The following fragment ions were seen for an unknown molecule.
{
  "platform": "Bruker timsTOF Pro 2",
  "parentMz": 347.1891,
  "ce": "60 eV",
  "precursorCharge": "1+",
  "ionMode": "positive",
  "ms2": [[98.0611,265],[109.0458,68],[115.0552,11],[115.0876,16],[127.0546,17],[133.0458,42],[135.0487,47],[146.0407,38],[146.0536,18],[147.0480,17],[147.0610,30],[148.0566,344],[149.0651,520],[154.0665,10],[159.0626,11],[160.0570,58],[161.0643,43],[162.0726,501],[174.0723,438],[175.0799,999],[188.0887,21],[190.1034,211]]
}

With [M+H]+ as the ion type, we get M = 347.1891 - 1.0073 = 346.1818.
Considering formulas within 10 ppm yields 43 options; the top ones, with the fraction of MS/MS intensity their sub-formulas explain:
C17H30O5S +1.2 ppm, 87%
C18H23FN4O2 +3.8 ppm, 100%
C16H31N2O2PS -7.4 ppm, 95%
C23H23FN2 -7.8 ppm, 92%
C13H26N6O3S +9.0 ppm, 95%
Since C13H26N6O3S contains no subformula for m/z 109.0458, and C18H23FN4O2 yields C7H6F+, the latter is preferred.
C18H23FN4O2 explains the most fragment signal, so it is taken as the formula (+3.8 ppm, 9 rings plus double bonds).
Which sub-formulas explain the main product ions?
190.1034 C12H13FN+, loss of C6H11N3O2
175.0799 C11H10FN+, loss of C7H14N3O2
174.0723 C11H9FN+, loss of C7H15N3O2
162.0726 C10H9FN+, loss of C8H15N3O2
160.0570 C10H7FN+, loss of C8H17N3O2
149.0651 C9H8FN+, loss of C9H16N3O2
148.0566 C9H7FN+, loss of C9H17N3O2
109.0458 C7H6F+, loss of C11H18N4O2; fluorobenzyl
98.0611 C5H8NO+, loss of C13H16FN3O
Q: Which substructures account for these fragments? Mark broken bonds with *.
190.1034 *C(C)Cc1cn(C)c2ccc(F)cc12
162.0726 *Cc1cn(C)c2ccc(F)cc12
160.0570 *Cc1cn(C)c2ccc(F)cc12
149.0651 *c1cn(C)c2ccc(F)cc12
Annotation: CC(Cc1cn(C)c2ccc(F)cc12)NC(=O)NC1CC(=O)N(C)C1, C18H23FN4O2
